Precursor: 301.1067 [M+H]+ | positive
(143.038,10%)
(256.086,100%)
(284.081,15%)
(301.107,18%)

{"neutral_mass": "300.0989", "candidate_formulas": "C17H16O5 (-1.2 ppm), C8H18FN4O5P (-1.5 ppm), C12H17ClN4O3 (+1.7 ppm), C10H19ClF2N4S (+2.4 ppm), C10H14ClFN8 (-6.6 ppm); 46 CHNOPSFCl formulas within 10 ppm", "formula": "C12H17ClN4O3", "fragments": "284.081 C12H15ClN3O3+; 256.086 C11H15ClN3O2+; 143.038 C6H8ClN2+", "rdbe": "6", "smiles": "Cc1nn(CC(=O)N2CCOCC2C(N)=O)c(C)c1Cl", "instrument": "Bruker timsTOF Pro 2", "collision_energy": "20 eV", "ccs": "160.9"}
